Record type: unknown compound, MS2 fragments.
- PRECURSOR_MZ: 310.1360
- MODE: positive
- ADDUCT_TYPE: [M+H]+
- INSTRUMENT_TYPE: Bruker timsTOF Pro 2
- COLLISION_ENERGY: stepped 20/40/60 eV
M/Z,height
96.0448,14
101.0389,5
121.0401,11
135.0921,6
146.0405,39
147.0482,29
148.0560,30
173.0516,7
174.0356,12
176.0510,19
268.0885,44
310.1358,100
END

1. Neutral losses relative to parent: C3H6 (propene) to 268.0885
2. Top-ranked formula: C18H16FN3O
3. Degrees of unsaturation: 12
4. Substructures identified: amide; benzene ring; pyridine; aryl fluoride
5. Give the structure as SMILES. CC(C)N(C(=O)c1cnc2ccc(F)cc2c1)c1cccnc1
